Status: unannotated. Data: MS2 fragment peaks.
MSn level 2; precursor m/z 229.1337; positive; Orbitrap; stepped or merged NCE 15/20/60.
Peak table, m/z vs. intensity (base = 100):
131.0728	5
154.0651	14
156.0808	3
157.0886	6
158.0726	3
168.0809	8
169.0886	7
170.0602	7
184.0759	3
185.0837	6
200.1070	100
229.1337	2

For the [M+H]+ case the neutral comes to 229.1337 - 1.0073 = 228.1264 Da.
Filtering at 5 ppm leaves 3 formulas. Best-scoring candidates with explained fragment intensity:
C6H18ClFN6 -0.6 ppm, 72%
C14H16N2O +0.7 ppm, 100%
C11H17FN2O2 -4.3 ppm, 0%
For C14H16N2O, m/z 168.0809 corresponds to C12H10N+; C6H18ClFN6 offers no such fragment.
C14H16N2O (+0.7 ppm, RDBE 8) gives the best fit to the product ions.
Proposed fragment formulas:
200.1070 C13H14NO+, loss of CH3N
170.0602 C11H8NO+, loss of C3H9N
169.0886 C12H11N+, loss of C2H6NO
168.0809 C12H10N+, loss of C2H7NO
154.0651 C11H8N+, loss of C3H9NO
Bond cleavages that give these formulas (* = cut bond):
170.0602 *C=C(*)c1c[nH]c2ccc(OC)cc12
Which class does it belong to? Indoles and derivatives / Indoles
In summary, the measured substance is COc1ccc2[nH]cc(C3=CCNCC3)c2c1, of composition C14H16N2O.
